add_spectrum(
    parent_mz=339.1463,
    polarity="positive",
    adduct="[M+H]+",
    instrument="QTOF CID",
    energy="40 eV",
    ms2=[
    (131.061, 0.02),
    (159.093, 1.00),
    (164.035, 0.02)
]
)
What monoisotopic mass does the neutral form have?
338.1379
Formula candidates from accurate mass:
C15H19FN4O4 (0.0 ppm), C18H18N4O3 (+3.4 ppm), C18H18F4N2 (-4.7 ppm), C18H26O2S2 (+4.7 ppm), C14H22F3N2O2P (+5.7 ppm); 52 CHNOPSFCl formulas within 10 ppm
Predicted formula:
C18H18N4O3
Determine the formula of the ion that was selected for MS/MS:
C18H19N4O3+
What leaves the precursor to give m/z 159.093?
C8H8N2O3
2D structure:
Cc1cc(C(=O)NCCc2nc3ccccc3n2C)ccc1[N+](=O)[O-]
